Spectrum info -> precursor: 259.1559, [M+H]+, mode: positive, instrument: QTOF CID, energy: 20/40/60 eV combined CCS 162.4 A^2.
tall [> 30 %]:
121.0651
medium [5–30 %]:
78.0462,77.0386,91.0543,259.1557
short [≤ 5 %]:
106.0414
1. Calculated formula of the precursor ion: C14H19N4O+
2. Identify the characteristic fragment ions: 121.0651 = methoxybenzyl; 91.0543 = benzyl/tropylium; 77.0386 = phenyl
3. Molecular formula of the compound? C14H18N4O
4. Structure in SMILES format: COc1ccc(CNc2nnc(C3CC3)n2C)cc1
